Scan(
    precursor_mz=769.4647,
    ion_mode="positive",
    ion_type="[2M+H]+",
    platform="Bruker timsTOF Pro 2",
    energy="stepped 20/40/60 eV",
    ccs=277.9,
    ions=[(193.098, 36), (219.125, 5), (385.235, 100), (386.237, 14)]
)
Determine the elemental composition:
C20H28N6O2
Parent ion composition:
C40H57N12O4+
Fragment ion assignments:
385.235 C20H29N6O2+; 219.125 C11H15N4O+; 193.098 C10H13N2O2+
What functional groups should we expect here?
amide, piperidine, pyrazole
Translate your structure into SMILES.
C1(n2ncc(C(=O)N3CCC(N(C)c4cccnn4)CC3)c2C)CCOCC1
